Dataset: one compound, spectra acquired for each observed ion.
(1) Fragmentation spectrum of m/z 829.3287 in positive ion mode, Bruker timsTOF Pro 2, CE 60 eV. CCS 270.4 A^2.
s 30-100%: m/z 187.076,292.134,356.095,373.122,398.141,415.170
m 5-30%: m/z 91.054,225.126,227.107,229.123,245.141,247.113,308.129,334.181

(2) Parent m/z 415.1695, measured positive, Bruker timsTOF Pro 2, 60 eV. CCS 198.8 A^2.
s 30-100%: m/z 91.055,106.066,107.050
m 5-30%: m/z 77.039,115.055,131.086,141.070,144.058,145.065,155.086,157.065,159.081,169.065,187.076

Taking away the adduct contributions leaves 414.1607 from 829.3287 as [2M+H]+; 414.1622 from 415.1695 as [M+H]+.
1. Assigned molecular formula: C22H26N2O4S
2. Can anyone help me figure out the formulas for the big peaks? from the [M+H]+ precursor, 187.076 C12H11O2+, 141.070 C11H9+, 107.050 C7H7O+, 106.066 C7H8N+, 91.055 C7H7+
3. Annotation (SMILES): CC(C)c1ccc2c(c1)C1(CCO2)CC1C(=O)NCc1ccc(S(N)(=O)=O)cc1
